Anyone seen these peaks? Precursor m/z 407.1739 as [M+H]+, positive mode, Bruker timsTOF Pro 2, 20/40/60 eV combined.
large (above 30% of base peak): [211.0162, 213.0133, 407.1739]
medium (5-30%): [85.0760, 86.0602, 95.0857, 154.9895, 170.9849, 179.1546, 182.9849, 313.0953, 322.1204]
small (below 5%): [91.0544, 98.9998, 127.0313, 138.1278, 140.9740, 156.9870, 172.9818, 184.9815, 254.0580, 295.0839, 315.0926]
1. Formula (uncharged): C21H27ClN2O4
2. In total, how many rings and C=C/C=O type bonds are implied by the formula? 9
3. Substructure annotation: amide; benzene ring; piperazine; aryl chloride
4. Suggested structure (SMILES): CC(=O)N1CCN(C(=O)c2cc(Cl)c3c(c2)OCCCO3)CC12CCCCC2
5. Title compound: 1-[4-(9-chloro-3,4-dihydro-2H-1,5-benzodioxepine-7-carbonyl)-1,4-diazaspiro[5.5]undecan-1-yl]ethan-1-one
